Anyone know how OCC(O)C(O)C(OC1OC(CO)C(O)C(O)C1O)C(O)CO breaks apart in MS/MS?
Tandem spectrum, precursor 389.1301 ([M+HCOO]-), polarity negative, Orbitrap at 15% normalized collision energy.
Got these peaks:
INTENSE (above 30% of base peak): m/z 343.1233
MODERATE (5-30%): m/z 179.0552
FAINT (below 5%): m/z 89.0239
